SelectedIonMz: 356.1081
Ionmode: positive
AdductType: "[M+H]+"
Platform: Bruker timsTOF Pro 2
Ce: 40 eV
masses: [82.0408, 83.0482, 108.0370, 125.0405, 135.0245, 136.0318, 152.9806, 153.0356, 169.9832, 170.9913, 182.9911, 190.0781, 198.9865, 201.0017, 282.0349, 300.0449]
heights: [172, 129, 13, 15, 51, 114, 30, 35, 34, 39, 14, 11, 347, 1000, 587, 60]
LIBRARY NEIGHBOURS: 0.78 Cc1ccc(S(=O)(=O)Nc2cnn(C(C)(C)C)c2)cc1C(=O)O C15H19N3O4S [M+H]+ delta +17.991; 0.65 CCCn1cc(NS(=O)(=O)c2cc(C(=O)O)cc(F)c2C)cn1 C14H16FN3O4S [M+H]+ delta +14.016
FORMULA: C15H18FN3O4S
SMILES: Cc1c(F)cc(C(=O)O)cc1S(=O)(=O)Nc1cnn(C(C)(C)C)c1
